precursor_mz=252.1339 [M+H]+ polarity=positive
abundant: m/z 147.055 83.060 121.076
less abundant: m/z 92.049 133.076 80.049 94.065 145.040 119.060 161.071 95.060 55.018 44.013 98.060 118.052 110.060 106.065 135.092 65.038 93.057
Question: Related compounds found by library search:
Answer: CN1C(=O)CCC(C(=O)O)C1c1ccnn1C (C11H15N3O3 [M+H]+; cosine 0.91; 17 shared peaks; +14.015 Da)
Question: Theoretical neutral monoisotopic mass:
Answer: 251.1270
Question: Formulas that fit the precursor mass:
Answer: C10H19F2N3S (-0.6 ppm), C12H17N3O3 (-1.5 ppm), C7H18ClN7O (+1.9 ppm)
Question: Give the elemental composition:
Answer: C12H17N3O3
Question: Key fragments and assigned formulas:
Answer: 147.055 C8H7N2O+, 145.040 C8H5N2O+, 133.076 C8H9N2+, 121.076 C7H9N2+, 94.065 C6H8N+, 92.049 C6H6N+, 83.060 C4H7N2+, 80.049 C5H6N+
Question: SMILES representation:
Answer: CCN1C(=O)CCC(C(=O)O)C1c1ccnn1C
Question: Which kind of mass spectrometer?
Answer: Orbitrap ID-X
Question: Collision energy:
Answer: NCE 60
